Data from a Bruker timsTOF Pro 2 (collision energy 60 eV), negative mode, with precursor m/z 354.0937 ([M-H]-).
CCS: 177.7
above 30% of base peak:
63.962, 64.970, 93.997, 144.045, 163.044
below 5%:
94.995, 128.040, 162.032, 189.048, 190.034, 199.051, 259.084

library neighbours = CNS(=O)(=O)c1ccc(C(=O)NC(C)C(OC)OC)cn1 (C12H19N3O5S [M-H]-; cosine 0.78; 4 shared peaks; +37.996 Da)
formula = C15H18FN3O4S
precursor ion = C15H17FN3O4S-
smiles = CNS(=O)(=O)C1CCN(C(=O)c2cc3c(cc2F)NC(=O)CC3)C1
